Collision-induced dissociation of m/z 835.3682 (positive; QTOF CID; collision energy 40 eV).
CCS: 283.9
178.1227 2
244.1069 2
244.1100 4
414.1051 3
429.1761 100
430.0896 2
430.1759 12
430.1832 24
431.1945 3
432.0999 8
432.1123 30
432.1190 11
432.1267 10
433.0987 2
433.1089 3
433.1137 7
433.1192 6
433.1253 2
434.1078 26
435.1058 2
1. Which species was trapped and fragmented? [2M+Na]+
2. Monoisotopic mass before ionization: 406.1893
3. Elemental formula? C24H26N2O4
4. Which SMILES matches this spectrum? NC(=O)Cc1ccc(C(=O)N2Cc3cc4c(cc3C3(CCCC3)C2)OCCO4)cc1
